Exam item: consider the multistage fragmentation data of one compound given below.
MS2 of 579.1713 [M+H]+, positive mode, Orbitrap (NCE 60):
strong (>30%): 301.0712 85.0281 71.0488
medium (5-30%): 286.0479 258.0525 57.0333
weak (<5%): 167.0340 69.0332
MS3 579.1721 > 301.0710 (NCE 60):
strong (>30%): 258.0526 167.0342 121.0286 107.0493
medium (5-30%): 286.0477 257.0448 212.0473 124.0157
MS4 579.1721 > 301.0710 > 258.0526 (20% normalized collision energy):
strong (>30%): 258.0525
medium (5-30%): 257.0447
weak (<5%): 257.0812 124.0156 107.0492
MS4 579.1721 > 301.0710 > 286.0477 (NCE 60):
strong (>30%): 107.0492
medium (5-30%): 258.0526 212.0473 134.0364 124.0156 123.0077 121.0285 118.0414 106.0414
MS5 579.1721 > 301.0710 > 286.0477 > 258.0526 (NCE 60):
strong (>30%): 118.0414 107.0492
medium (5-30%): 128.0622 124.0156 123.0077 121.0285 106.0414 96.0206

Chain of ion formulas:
C27H31O14+ -(C11H18O8)-> C16H13O6+ -(C2H3O)-> C14H10O5+
C27H31O14+ -(C11H18O8)-> C16H13O6+ -(CH3)-> C15H10O6+ -(CO)-> C14H10O5+
Formula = C27H30O14
Smiles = c1cc(O)ccc1-c1oc2cc(OC)cc(O)c2c(=O)c1OC1OC(CO)C(O)C1OC1OC(C)C(O)C(O)C1O
